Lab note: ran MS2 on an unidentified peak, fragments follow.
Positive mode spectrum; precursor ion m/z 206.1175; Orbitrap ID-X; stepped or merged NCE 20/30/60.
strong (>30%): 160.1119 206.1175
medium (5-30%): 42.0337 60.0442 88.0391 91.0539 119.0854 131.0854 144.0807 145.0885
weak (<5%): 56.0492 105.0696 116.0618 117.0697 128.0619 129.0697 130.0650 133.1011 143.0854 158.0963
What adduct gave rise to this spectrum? [M+H]+. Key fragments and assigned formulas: 160.1119 C11H14N+; 88.0391 C3H6NO2+; 42.0337 C2H4N+. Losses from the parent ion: CH2O2 (formic acid (or H2O + CO)) to 160.1119. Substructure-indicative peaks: 91.0539 = benzyl/tropylium. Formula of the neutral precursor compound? C12H15NO2. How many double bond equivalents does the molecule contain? 6. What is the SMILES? Cc1cccc2c1CCN(CC(=O)O)C2.
